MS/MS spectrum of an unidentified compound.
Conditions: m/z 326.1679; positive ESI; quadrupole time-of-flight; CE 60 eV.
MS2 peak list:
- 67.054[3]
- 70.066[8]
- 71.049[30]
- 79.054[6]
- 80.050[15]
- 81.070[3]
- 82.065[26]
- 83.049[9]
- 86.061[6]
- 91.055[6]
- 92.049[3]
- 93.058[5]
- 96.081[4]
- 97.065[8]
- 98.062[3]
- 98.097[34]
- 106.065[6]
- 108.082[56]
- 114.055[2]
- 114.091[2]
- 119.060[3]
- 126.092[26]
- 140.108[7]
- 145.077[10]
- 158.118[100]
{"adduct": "[M+H]+", "neutral_mass": "325.1602", "precursor_ion": "C16H22F2N3O2+", "fragments": "158.118 C8H16NO2+, 126.092 C7H12NO+, 98.097 C6H12N+, 82.065 C5H8N+, 71.049 C4H7O+", "diagnostic_ions": "70.066 = pyrrolinium (proline/pyrrolidine immonium)", "formula": "C16H21F2N3O2", "rdbe": "7", "groups": "alcohol; methoxy; tertiary amine; benzene ring; pyrrolidine; imidazole", "smiles": "COCC1CC(O)CN1C(C)c1nc2ccccc2n1C(F)F", "name": "rac-(3R,5R)-1-{1-[1-(difluoromethyl)-1H-1,3-benzodiazol-2-yl]ethyl}-5-(methoxymethyl)pyrrolidin-3-ol"}
